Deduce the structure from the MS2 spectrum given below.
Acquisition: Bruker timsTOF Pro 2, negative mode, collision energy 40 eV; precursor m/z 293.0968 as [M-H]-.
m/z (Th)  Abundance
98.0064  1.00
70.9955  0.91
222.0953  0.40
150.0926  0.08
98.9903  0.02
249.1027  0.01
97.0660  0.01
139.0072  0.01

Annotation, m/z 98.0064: C4H4NS-
Assign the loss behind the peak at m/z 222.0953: C2HNO2
Give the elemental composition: C14H18N2O3S
What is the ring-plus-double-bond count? 7
Substructures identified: carboxylic acid, amide, pyrrolidine, thiazole
Propose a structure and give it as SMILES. Cc1ncsc1C(=O)N1C(C(=O)O)CC2CCCCC21
